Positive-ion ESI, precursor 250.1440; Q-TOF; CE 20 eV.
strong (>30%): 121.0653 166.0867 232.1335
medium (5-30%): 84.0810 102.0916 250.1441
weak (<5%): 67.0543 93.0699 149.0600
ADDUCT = [M+H]+
CANDIDATE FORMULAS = C14H19NO3 (+0.9 ppm), C12H21F2NS (+1.8 ppm), C7H19N7OS (-1.8 ppm), C7H16FN7O2 (+7.1 ppm); 8 CHNOPSFCl formulas within 10 ppm
FORMULA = C14H19NO3
FRAGMENTS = 232.1335 C14H18NO2+, 166.0867 C9H12NO2+, 149.0600 C9H9O2+, 121.0653 C8H9O+, 102.0916 C5H12NO+, 84.0810 C5H10N+, 67.0543 C5H7+
NEUTRAL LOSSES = H2O (water) to 232.1335
SMILES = CC(C(=O)NC1CCC(O)C1)c1cccc(O)c1
